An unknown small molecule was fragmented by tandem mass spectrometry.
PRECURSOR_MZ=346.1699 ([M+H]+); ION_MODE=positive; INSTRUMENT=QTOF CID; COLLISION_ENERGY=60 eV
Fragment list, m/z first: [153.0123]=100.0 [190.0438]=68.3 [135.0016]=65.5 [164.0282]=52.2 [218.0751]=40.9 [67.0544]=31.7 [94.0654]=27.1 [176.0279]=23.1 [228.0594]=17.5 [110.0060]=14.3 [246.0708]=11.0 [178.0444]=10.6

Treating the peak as [M+H]+ leaves a neutral of 346.1699 - 1.0073 = 345.1626 Da.
Taking C17H23N5OS from the 46 candidates at 10 ppm (+0.8 ppm error, RDBE 9).
Identify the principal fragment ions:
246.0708 C12H12N3OS+, loss of C5H12N2
228.0594 C12H10N3S+, loss of C5H14N2O
218.0751 C11H12N3S+, loss of C6H12N2O
190.0438 C9H8N3S+, loss of C8H16N2O
176.0279 C8H6N3S+, loss of C9H18N2O
164.0282 C7H6N3S+, loss of C10H18N2O
135.0016 C6H3N2S+, loss of C11H21N3O
94.0654 C6H8N+, loss of C11H16N4OS
67.0544 C5H7+, loss of C12H17N5OS
Matched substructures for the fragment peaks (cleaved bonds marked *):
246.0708 *C(=O)C1CCCN(c2ncnc3sccc23)C1
218.0751 *C1CCCN(c2ncnc3sccc23)C1
135.0016 *c1ncnc2sccc12
So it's C1CC(N)CCN1C(=O)C1CCCN(c2ncnc3sccc23)C1, which fits C17H23N5OS.
